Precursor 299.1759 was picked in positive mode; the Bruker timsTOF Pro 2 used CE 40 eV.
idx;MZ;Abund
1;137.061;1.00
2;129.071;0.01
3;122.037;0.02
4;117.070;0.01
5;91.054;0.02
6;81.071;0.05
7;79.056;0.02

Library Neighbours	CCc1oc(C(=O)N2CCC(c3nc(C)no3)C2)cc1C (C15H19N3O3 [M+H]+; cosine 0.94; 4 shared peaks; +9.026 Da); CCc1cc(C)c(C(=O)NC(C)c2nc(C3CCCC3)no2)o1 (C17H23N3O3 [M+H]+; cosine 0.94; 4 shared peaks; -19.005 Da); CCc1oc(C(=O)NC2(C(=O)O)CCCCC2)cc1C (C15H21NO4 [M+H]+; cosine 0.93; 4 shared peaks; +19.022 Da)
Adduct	[M+H]+
Candidate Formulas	C18H22N2O2 (+1.7 ppm), C10H26N4O4S (+3.8 ppm), C16H27O3P (-3.9 ppm), C13H23ClN6 (+4.5 ppm); 25 CHNOPSFCl formulas within 10 ppm
Formula	C18H22N2O2
Fragments	137.061 C8H9O2+; 81.071 C6H9+
Groups	amide; primary amine; benzene ring; pyrrolidine; furan
Name	(3S,4R)-1-(5-ethyl-4-methylfuran-2-carbonyl)-4-phenylpyrrolidin-3-amine
Smiles	NC1CN(C(=O)c2cc(C)c(CC)o2)CC1c1ccccc1
